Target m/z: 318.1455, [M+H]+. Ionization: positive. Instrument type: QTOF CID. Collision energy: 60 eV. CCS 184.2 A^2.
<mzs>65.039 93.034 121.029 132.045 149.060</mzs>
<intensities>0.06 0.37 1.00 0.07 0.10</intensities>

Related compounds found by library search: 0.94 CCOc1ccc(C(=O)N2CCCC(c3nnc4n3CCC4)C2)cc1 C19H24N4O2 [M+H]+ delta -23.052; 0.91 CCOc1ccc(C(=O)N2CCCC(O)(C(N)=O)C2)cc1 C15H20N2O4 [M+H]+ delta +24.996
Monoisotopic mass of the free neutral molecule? 317.1376
Neutral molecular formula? C16H19N3O4
Product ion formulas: 149.060 C9H9O2+, 121.029 C7H5O2+, 93.034 C6H5O+
Substance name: 2-[4-(4-ethoxybenzamido)-1H-pyrazol-1-yl]-2-methylpropanoic acid
Suggested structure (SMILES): CCOc1ccc(C(=O)Nc2cnn(C(C)(C)C(=O)O)c2)cc1
